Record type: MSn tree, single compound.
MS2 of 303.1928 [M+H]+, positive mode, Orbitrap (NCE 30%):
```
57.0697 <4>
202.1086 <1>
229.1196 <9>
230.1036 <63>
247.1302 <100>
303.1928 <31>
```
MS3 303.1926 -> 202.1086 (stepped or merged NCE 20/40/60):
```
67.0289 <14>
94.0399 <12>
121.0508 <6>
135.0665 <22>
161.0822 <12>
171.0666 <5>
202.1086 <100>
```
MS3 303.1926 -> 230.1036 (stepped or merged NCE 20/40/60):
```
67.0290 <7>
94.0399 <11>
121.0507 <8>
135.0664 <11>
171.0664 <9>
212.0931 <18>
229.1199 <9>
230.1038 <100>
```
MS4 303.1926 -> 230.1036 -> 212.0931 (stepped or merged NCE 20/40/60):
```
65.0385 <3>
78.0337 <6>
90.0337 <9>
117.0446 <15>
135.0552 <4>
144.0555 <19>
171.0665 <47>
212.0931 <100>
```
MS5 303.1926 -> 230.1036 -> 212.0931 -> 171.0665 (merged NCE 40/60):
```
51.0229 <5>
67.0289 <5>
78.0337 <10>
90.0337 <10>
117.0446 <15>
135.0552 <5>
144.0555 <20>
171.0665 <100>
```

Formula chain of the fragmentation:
C15H23N6O+ -(C5H11NO)-> C10H12N5+
C15H23N6O+ -(C4H11N)-> C11H12N5O+ -(H2O)-> C11H10N5+ -(C2H3N)-> C9H7N4+
{"formula": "C15H22N6O", "smiles": "c1(C)nnc2c(N3CCC(C(=O)NC(C)(C)C)C3)nccn12"}
